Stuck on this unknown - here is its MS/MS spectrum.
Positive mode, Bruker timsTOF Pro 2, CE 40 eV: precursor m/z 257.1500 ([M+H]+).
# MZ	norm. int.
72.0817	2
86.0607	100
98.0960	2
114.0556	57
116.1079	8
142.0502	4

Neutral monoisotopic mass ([M+H]+): 257.1500 - 1.0073 = 256.1427 Da
11 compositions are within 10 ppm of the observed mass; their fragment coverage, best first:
C12H20N2O4 +1.6 ppm, 100%
C10H17FN6O -8.1 ppm, 98%
C10H22F2N2OS +2.5 ppm, 67%
C7H21ClN6O2 +5.0 ppm, 8%
C9H21FN2O5 -2.8 ppm, 5%
Result: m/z 142.0502 explained (C6H8NO3+, C12H20N2O4); not explained (C10H17FN6O).
Top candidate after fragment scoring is C12H20N2O4 at +1.6 ppm with RDBE 4.
The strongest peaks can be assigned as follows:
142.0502 C6H8NO3+, loss of C6H13NO
116.1079 C6H14NO+, loss of C6H7NO3
114.0556 C5H8NO2+, loss of C7H13NO2
86.0607 C4H8NO+, loss of C8H13NO3
Putative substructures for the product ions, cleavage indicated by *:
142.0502 *C(=O)CN1CCOCC1=O
116.1079 *N1CCCOC(C)C1
114.0556 *CN1CCOCC1=O
Formula C12H20N2O4 - structure CC1CN(C(=O)CN2CCOCC2=O)CCCO1.
